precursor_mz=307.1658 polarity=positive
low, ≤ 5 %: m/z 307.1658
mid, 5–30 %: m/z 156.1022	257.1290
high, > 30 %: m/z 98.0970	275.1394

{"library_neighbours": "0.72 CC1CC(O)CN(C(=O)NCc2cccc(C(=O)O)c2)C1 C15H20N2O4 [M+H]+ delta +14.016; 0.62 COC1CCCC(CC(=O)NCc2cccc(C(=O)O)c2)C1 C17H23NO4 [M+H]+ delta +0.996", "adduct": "[M+H]+", "candidate_formulas": "C16H22N2O4 (+1.8 ppm), C9H19F5N6 (-2.0 ppm), C10H23N6O3P (+5.2 ppm), C11H22F4N2O3 (+6.1 ppm); 25 CHNOPSFCl formulas within 10 ppm", "formula": "C16H22N2O4", "fragments": "275.1394 C15H19N2O3+, 257.1290 C15H17N2O2+, 156.1022 C8H14NO2+, 98.0970 C6H12N+", "smiles": "COC1(C)CCCN(C(=O)NCc2cccc(C(=O)O)c2)C1", "name": "3-{[(3-methoxy-3-methylpiperidine-1-carbonyl)amino]methyl}benzoic acid", "instrument": "Bruker timsTOF Pro 2", "collision_energy": "20 eV", "ccs": "168.0"}
